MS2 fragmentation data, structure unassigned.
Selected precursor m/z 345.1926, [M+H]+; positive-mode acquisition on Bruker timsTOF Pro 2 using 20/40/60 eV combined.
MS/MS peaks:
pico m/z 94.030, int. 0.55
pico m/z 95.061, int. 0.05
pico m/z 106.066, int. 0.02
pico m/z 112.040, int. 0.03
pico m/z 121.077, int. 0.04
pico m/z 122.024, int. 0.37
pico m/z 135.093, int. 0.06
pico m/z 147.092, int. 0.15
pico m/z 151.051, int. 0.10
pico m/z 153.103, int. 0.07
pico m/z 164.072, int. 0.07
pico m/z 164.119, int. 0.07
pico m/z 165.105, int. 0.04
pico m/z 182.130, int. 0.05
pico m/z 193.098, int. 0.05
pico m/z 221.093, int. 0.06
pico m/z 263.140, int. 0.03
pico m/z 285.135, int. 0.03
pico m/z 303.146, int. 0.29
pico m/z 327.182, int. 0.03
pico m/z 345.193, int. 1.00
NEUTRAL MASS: 344.1848
PRECURSOR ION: C18H25N4O3+
FRAGMENTS: 303.146 C15H19N4O3+, 122.024 C6H4NO2+, 94.030 C5H4NO+
NEUTRAL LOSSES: C3H6 (propene) to 303.146
FORMULA: C18H24N4O3
RDBE: 9
GROUPS: amide, alcohol, pyridine, pyrrolidine, pyrazole
SMILES: CC(C)Oc1ccc(C(=O)N2CC(CO)C(c3cnn(C)c3)C2)nc1
